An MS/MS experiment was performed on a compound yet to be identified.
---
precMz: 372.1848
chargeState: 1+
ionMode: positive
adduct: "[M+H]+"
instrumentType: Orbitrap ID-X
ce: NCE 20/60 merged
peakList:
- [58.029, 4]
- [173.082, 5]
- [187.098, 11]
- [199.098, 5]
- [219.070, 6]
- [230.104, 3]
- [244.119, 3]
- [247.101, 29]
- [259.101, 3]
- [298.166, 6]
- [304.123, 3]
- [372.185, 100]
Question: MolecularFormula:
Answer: C19H25N5OS
Question: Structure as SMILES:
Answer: O=C(Cn1ccnc1-c1ccnc(N2CCSCC2)c1)NC1CCCC1
